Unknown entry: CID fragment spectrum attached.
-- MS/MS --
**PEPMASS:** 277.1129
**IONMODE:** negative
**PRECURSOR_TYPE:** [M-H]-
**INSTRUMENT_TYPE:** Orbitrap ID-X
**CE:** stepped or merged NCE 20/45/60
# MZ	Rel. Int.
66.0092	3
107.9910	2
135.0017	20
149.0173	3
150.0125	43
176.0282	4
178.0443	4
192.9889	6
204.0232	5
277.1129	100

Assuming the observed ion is [M-H]-, M is 277.1129 + 1.0073 = 278.1202 Da.
Got 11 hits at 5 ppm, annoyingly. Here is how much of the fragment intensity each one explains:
C7H17F3N4O4 0.0 ppm, 87%
C13H18N4OS +0.2 ppm, 93%
C12H20ClFN2O2 +1.6 ppm, 83%
C11H20FN2O3P +2.2 ppm, 48%
C10H16F2N4O3 +4.1 ppm, 60%
Assigned: C13H18N4OS; ppm error +0.2; rings + double bonds 7.
Top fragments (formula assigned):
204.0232 C9H6N3OS-, loss of C4H11N
178.0443 C8H8N3S-, loss of C5H9NO
176.0282 C8H6N3S-, loss of C5H11NO
150.0125 C6H4N3S-, loss of C7H13NO
135.0017 C6H3N2S-, loss of C7H14N2O
Spectrum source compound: CC(Nc1ncnc2ccsc12)C(=O)NC(C)(C)C, C13H18N4OS.
